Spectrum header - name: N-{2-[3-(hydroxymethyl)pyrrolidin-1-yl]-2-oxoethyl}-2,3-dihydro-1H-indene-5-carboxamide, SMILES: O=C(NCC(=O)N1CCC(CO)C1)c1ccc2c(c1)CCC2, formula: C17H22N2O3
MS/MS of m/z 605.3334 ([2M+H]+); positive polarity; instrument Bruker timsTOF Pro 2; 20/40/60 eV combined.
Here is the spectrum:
m/z: 102.0912; 135.0928; 145.0653; 303.1708
Abundance: 506; 196; 651; 999
Ion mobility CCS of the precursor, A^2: 233.3
